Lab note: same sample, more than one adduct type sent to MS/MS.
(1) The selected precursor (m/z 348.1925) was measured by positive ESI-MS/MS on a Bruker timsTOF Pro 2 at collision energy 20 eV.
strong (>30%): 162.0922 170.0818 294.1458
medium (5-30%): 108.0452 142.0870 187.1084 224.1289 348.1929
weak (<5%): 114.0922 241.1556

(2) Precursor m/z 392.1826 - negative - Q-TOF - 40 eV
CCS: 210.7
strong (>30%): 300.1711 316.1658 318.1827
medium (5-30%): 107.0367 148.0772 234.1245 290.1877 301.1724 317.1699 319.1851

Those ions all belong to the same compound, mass 347.1852 from 348.1925 as [M+H]+; 347.1844 from 392.1826 as [M+HCOO]-.
Deduce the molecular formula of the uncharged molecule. C18H25N3O4. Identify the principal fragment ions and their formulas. from the [M+HCOO]- precursor, 318.1827 C17H24N3O3-, 316.1658 C17H22N3O3-, 300.1711 C17H22N3O2-, 234.1245 C12H16N3O2-, 148.0772 C9H10NO-. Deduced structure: O=C(CN1CCCCC(O)C1=O)NCc1ccc(OCC2CC2)nc1.
